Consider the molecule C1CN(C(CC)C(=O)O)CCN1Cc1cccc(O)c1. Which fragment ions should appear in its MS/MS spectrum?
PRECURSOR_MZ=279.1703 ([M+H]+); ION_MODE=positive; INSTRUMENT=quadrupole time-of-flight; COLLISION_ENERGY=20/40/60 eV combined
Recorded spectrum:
LARGE: 107.050 279.171 77.039. MEDIUM: 233.166 84.068 127.123 79.054 83.060.
CCS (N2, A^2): 166.5
